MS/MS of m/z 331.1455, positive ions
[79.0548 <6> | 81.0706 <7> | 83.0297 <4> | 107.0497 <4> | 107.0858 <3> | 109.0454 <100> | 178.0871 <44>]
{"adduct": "[M+H]+", "formula": "C18H19FN2O3", "fragments": "109.0454 C7H6F+, 107.0497 C7H7O+, 81.0706 C6H9+, 79.0548 C6H7+", "diagnostic_ions": "109.0454 = fluorobenzyl", "smiles": "CC(C(=O)NCc1ccc(F)cc1)N1C(=O)C2CC=CCC2C1=O", "instrument": "Bruker timsTOF Pro 2", "collision_energy": "40 eV", "ccs": "178.8"}
